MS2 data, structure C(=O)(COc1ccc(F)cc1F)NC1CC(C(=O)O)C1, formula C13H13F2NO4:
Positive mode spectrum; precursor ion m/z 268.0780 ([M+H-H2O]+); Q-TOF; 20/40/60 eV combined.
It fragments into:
70.064 4 C4H8N+
71.048 2 C4H7O+
80.050 8 C5H6N+
84.044 60 C4H6NO+
94.065 2 C6H8N+
95.029 6 C6H4F+
98.060 21 C5H8NO+
113.020 12 C6H3F2+
115.034 6 C6H5F2+
139.063 100 C7H9NO2+
143.030 6
151.021 2
268.079 7 C13H12F2NO3+
CCS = 156.1
